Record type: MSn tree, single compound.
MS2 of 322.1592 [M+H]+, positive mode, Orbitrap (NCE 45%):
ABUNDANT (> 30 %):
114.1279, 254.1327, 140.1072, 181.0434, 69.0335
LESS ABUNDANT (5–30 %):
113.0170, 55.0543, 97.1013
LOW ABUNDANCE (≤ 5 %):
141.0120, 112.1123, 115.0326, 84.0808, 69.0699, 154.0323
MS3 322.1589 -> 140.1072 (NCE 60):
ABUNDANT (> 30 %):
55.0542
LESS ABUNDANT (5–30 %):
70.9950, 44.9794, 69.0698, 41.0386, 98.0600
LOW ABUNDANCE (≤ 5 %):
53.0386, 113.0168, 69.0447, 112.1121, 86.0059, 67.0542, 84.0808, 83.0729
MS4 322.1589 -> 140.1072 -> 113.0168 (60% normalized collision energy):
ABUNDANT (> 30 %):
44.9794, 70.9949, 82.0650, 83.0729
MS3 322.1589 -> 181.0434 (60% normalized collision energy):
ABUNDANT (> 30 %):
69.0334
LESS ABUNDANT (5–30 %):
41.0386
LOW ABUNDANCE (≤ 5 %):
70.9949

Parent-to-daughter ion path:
C16H24N3O2S+ -(C8H10N2OS)-> C8H14NO+
C16H24N3O2S+ -(C8H15NO)-> C8H9N2OS+
Neutral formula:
C16H23N3O2S
Give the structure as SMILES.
CCC1CCCCN1C(=O)Cc1csc(NC(=O)C2CC2)n1
